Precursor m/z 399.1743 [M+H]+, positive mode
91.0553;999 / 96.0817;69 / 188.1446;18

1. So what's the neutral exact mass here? 398.1664
2. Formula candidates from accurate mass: C22H26N2O3S (+1.5 ppm), C14H27F5N2O3S (+1.9 ppm), C17H32FO5PS (-5.5 ppm); 117 CHNOPSFCl formulas within 10 ppm
3. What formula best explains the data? C22H26N2O3S
4. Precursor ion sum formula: C22H27N2O3S+
5. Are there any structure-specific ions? 91.0553 = benzyl/tropylium
6. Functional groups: amide, sulfone, tertiary amine, benzene ring, piperidine
7. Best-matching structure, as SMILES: CC1(C(=O)Nc2ccc3c(c2)S(=O)(=O)CC3)CCN(Cc2ccccc2)CC1
8. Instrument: Bruker timsTOF Pro 2
9. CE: 60 eV
10. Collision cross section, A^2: 207.4
